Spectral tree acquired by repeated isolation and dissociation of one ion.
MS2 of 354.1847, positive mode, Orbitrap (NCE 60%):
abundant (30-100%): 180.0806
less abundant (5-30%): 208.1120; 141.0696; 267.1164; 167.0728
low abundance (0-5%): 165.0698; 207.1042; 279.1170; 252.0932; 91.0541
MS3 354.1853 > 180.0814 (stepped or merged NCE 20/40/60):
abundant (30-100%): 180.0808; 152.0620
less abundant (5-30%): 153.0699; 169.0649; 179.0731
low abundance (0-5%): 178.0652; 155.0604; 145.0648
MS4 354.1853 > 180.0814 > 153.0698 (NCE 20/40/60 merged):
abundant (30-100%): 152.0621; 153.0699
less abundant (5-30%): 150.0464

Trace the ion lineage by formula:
C25H24NO+ -(C12H14O)-> C13H10N+ -(CHN)-> C12H9+
1. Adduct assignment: [M+H]+
2. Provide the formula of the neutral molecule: C25H23NO
3. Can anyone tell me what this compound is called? (R)-DI-2-NAPHTHYLPROLINOL
4. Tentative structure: OC(c1ccc2ccccc2c1)(c1ccc2ccccc2c1)C1CCCN1
